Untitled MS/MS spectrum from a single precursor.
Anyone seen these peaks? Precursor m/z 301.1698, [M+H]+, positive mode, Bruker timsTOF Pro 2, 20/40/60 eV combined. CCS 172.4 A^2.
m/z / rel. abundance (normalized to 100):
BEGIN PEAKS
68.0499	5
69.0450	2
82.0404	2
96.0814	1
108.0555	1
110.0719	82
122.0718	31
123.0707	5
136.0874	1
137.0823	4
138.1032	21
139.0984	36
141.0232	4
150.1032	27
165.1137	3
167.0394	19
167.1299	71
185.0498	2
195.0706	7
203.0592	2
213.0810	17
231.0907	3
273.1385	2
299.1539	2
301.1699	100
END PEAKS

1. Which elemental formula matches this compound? C13H24N4O2S
2. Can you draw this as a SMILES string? C1CC(c2nnc(CNS(=O)(=O)C(CC)CC)n2C)C1
3. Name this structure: N-[(5-cyclobutyl-4-methyl-4H-1,2,4-triazol-3-yl)methyl]pentane-3-sulfonamide
